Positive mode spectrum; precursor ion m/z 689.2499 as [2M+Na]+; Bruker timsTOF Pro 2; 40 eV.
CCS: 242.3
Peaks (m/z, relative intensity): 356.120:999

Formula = C14H18F3N3O3
